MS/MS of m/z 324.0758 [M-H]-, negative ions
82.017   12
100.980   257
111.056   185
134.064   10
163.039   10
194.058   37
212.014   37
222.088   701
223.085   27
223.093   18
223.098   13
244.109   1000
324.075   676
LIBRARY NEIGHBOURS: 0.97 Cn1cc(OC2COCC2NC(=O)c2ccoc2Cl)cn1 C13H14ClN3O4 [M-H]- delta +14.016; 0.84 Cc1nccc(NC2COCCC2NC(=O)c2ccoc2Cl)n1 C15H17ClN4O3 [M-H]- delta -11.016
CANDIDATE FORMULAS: C14H16ClN3O4 (+0.4 ppm), C9H13F2N5O6 (-1.0 ppm), C8H17ClN7O3P (+3.6 ppm), C9H16ClF4N3O3 (+4.4 ppm), C17H18Cl2FN (+9.4 ppm); 65 CHNOPSFCl formulas within 10 ppm
FORMULA: C14H16ClN3O4
RDBE: 8
SMILES: C1(Oc2cnn(CC)c2)COCC1NC(=O)c1ccoc1Cl
INSTRUMENT: Bruker timsTOF Pro 2
COLLISION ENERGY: 20 eV
CCS: 169.2
